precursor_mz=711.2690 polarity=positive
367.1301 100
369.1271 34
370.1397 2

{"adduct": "[2M+Na]+", "formula": "C18H21ClN4O", "instrument": "Bruker timsTOF Pro 2", "collision_energy": "stepped 20/40/60 eV", "ccs": "256.0"}
